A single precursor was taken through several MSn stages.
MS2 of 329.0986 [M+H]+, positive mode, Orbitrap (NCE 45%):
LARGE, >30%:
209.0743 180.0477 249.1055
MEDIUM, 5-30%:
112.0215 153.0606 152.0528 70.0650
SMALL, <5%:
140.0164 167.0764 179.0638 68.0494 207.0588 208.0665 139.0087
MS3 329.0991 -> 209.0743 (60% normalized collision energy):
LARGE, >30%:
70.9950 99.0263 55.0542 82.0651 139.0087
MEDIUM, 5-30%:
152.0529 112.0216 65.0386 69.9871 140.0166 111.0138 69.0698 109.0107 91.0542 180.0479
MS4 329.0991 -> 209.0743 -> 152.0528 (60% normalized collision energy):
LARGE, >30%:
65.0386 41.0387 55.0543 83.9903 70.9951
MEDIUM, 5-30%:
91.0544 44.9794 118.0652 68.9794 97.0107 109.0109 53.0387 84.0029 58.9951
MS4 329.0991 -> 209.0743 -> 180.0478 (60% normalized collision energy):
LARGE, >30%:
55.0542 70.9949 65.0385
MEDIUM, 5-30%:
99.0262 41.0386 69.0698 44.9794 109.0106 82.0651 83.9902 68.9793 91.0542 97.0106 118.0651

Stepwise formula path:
C14H21N2O3S2+ -(C4H8O2S)-> C10H13N2OS+ -(C2H3NO)-> C8H10NS+
C14H21N2O3S2+ -(C4H8O2S)-> C10H13N2OS+ -(CH3N)-> C9H10NOS+
1. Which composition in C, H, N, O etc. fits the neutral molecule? C14H20N2O3S2
2. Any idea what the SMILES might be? Cc1nc(CC2CC2)sc1C(=O)N1CCC(S(C)(=O)=O)C1
